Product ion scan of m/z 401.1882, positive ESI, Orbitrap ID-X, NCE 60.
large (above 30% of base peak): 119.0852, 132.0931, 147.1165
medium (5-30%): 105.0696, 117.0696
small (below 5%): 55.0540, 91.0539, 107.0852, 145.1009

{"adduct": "[M+H]+", "neutral_mass": "400.1821", "diagnostic_ions": "91.0539 = benzyl/tropylium", "formula": "C22H28N2O3S", "smiles": "CC(C)(C)c1ccc(CN(C(=O)Nc2ccccc2)C2CCS(=O)(=O)C2)cc1", "name": "1-(4-tert-butylbenzyl)-1-(1,1-dioxidotetrahydrothiophen-3-yl)-3-phenylurea"}
